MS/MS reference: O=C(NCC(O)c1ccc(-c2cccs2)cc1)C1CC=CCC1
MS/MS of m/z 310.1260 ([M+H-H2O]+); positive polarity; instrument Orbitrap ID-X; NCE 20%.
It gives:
mz,intensity,formula
81.0696,41,C6H9+
109.0645,8,C7H9O+
202.0683,100,C12H12NS+
310.1260,20,C19H20NOS+
